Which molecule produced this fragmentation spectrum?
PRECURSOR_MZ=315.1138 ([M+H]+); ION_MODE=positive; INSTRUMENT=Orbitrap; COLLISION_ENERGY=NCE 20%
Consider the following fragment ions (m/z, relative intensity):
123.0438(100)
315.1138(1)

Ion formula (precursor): C17H16FN2O3+
Q: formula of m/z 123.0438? C7H7O2+
Q: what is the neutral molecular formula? C17H15FN2O3
Elucidated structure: Cc1cc(C(=O)NCc2cc(-c3ccc(F)cc3)on2)c(C)o1
